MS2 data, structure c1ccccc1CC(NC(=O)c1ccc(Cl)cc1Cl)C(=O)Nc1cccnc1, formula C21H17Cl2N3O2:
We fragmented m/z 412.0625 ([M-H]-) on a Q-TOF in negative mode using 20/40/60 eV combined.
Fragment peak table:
30-100%: [223.088	412.063]
5-30%: [93.047	175.039	266.094	318.010]
0-5%: [145.040	146.035	164.998	182.964	187.966	238.098]
Collision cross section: 196.7
